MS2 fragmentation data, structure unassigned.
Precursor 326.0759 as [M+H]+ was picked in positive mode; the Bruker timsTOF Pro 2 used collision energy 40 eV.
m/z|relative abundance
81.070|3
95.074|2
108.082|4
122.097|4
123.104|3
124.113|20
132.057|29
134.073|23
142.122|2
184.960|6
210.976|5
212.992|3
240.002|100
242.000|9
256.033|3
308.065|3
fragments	240.002 C10H11BrNO+; 210.976 C9H8BrO+; 184.960 C7H6BrO+; 134.073 C9H10O+; 132.057 C9H8O+; 124.113 C8H14N+; 122.097 C8H12N+; 108.082 C7H10N+
formula	C15H20BrNO2
rdbe	6
groups	alcohol, tertiary amine, benzene ring, aryl bromide
smiles	OC1(CCN2CCOc3cc(Br)ccc3C2)CCC1
